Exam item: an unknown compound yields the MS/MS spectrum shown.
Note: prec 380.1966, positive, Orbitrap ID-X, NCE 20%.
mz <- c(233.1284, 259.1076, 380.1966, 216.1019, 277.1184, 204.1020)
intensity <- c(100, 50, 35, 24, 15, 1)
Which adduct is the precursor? [M+H]+. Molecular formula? C22H25N3O3. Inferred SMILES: COc1ccc2c(c1)C1(CCN(C(=O)NCCc3ccccc3)C1)C(=O)N2C. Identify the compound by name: 5-METHOXY-1-METHYL-2-OXO-N-(2-PHENYLETHYL)-1,2-DIHYDROSPIRO[INDOLE-3,3'-PYRROLIDINE]-1'-CARBOXAMIDE.
